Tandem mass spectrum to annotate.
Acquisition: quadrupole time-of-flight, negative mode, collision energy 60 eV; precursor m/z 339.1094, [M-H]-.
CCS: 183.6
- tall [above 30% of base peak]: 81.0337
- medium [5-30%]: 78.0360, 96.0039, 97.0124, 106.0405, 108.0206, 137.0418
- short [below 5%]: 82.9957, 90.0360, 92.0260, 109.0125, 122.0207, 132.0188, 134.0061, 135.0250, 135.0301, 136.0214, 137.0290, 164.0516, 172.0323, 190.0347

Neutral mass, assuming [M-H]-: 339.1094 + 1.0073 = 340.1167 Da.
Formula: C15H18F2N4OS, -0.8 ppm, RDBE 8 (one of 71 candidates at 10 ppm).
Key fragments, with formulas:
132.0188 C6H2N3O-, loss of C9H15F2NS
108.0206 C4H2N3O-, loss of C11H15F2NS
106.0405 C5H4N3-, loss of C10H13F2NOS
81.0337 C5H5O-, loss of C10H12F2N4S
Each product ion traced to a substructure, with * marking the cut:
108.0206 *C(=O)Nc1ccn(*)n1
Answer: C15H18F2N4OS, CCC1c2ccsc2CCN1C(=O)Nc1ccn(CC(F)F)n1
